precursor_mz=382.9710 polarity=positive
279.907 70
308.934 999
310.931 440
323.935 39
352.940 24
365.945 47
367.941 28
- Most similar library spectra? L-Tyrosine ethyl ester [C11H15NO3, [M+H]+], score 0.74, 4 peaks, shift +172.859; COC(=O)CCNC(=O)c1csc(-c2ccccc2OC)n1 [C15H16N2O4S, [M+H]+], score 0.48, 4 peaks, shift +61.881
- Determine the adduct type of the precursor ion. [M+H]+
- Which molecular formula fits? C11H12BrFN2O5S
- What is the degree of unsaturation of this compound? 6
- Report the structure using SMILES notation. COC(=O)CCNS(=O)(=O)c1cc(C(N)=O)c(F)cc1Br
- MS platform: Bruker timsTOF Pro 2
- Which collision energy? 20 eV
- Collision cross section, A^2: 165.2
